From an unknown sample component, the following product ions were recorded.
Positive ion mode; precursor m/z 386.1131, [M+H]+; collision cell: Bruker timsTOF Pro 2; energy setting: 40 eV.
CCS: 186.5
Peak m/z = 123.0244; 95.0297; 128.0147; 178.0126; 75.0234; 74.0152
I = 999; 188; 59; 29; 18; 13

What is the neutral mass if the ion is [M+H]+? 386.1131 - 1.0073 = 385.1058 Da.
140 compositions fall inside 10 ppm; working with C17H15F4N3O3 (+2.3 ppm; RDBE 10).
Annotated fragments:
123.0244 C7H4FO+, loss of C10H12F3N3O2
95.0297 C6H4F+, loss of C11H12F3N3O3
Cleaved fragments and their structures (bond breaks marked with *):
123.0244 *C(=O)c1ccc(F)cc1
95.0297 *c1ccc(F)cc1
We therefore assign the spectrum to Cc1noc(C(F)(F)F)c1C(=O)N1CCN(C(=O)c2ccc(F)cc2)CC1, a compound of formula C17H15F4N3O3.
